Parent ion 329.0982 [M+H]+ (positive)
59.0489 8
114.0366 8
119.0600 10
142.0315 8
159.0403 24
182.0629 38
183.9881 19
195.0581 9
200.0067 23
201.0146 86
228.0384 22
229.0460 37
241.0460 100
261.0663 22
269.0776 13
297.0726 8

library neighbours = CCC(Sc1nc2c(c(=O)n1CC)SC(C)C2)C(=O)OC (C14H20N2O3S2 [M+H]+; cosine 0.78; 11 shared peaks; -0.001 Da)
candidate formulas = C19H14F2O3 (-0.5 ppm), C9H13ClN10O2 (-0.7 ppm), C14H20N2O3S2 (-1.9 ppm), C7H17F4N4O4P (-4.4 ppm); 38 CHNOPSFCl formulas within 5 ppm
formula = C14H20N2O3S2
fragments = 269.0776 C12H17N2OS2+, 241.0460 C10H13N2OS2+, 229.0460 C9H13N2OS2+, 228.0384 C9H12N2OS2+, 182.0629 C9H12NOS+
smiles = O=C(NCC1CCN(S(=O)(=O)C2CC2)CC1)c1ccsc1
instrument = Orbitrap ID-X
collision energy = 45% (normalized)
